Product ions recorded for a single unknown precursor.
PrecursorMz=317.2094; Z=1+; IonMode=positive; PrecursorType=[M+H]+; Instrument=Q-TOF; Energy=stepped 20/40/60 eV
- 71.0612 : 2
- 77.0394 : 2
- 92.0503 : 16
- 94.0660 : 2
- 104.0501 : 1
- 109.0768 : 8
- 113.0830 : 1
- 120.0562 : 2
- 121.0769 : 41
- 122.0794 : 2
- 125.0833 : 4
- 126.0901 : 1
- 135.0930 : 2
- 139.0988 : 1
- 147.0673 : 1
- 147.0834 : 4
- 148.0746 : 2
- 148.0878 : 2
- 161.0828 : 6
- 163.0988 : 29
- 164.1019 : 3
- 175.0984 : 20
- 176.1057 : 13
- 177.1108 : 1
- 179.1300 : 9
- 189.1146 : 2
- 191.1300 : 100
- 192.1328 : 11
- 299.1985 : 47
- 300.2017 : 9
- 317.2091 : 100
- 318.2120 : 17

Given [M+H]+, one obtains M = 317.2094 - 1.0073 = 316.2021 Da.
17 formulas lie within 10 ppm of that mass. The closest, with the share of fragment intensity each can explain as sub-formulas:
C16H24N6O +3.0 ppm, 87%
C15H28N2O5 +7.3 ppm, 68%
C17H29FO4 -9.1 ppm, 51%
Record: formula C16H24N6O; mass accuracy +3.0 ppm; RDBE 8; chosen by fragment support.
Can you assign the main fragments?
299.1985 C16H23N6+, loss of water (H2O)
191.1300 C10H15N4+, loss of C6H10N2O
175.0984 C9H11N4+, loss of C7H14N2O
163.0988 C8H11N4+, loss of C8H14N2O
121.0769 C7H9N2+, loss of C9H16N4O
Fragments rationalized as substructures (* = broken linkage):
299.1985 *C1CC(c2nnc(N(C)C)[nH]2)CC1CNc1cc(C)ccn1
191.1300 *CC1CC(c2nnc(N(C)C)[nH]2)CC1*
175.0984 *C1CC(c2nnc(N(C)C)[nH]2)CC1*
121.0769 *CNc1cc(C)ccn1
What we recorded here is (1R,2R,4S)-4-[5-(dimethylamino)-4H-1,2,4-triazol-3-yl]-2-{[(4-methylpyridin-2-yl)amino]methyl}cyclopentan-1-ol, with formula C16H24N6O and SMILES Cc1ccnc(NCC2CC(c3nnc(N(C)C)[nH]3)CC2O)c1.
Stereo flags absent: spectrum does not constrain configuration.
